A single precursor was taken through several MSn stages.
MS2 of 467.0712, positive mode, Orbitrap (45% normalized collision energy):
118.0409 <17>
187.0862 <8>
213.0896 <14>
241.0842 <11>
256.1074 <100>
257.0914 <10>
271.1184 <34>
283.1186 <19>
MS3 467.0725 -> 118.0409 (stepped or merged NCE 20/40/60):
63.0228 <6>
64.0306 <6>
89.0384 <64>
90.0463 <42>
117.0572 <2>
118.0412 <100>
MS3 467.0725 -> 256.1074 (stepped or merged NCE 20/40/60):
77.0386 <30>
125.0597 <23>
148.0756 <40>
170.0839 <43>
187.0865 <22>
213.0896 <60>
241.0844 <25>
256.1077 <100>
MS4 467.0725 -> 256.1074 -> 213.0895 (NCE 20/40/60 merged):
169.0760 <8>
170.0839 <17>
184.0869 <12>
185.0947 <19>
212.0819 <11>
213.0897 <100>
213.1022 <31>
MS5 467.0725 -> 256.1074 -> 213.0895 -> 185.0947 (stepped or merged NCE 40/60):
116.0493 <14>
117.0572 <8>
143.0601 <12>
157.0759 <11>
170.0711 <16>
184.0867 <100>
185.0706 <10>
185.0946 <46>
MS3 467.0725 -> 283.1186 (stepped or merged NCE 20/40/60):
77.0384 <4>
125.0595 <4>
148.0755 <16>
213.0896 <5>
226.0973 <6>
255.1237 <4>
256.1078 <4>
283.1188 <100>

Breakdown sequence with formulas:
C22H20BrN4O3+ -(C7H5BrO)-> C15H15N4O2+
PRECURSOR_TYPE: [M+H]+. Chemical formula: C22H19BrN4O3. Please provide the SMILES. COc1cccc(-n2nc3c(=O)n(CC(=O)c4ccc(Br)cc4)nc(C)c3c2C)c1.
